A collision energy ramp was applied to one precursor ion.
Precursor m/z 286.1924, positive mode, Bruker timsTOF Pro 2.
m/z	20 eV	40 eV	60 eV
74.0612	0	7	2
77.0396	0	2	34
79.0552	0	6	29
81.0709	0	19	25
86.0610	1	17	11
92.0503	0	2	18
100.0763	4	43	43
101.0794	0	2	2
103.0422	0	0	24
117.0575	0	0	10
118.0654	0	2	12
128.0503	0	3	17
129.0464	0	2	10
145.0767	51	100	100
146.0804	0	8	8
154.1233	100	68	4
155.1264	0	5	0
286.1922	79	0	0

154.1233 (C9H16NO+) rules the low-energy spectrum, and 145.0767 (C9H9N2+) rules the high-energy one.
Question: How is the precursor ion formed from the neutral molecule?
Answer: [M+H]+
Question: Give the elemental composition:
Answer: C17H23N3O
Question: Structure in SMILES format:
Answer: Cn1c(CN2CCOCC2C2CCC2)nc2ccccc21
